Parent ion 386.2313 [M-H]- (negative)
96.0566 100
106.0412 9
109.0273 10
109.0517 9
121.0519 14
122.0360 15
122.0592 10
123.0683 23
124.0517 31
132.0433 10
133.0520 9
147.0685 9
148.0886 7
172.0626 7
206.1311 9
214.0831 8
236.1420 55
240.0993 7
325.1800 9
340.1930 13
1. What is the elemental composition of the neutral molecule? C19H29N7O2
2. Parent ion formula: C19H28N7O2-
3. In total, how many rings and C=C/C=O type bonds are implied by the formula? 9
4. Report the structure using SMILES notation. Cc1n[nH]c(C2CN(c3cc(NC4CCCOC4C(C)C)ncn3)CCO2)n1
5. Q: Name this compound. 6-[2-(3-methyl-1H-1,2,4-triazol-5-yl)morpholin-4-yl]-N-[2-(propan-2-yl)oxan-3-yl]pyrimidin-4-amine
6. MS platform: Bruker timsTOF Pro 2
7. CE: 60 eV
8. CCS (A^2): 194.6
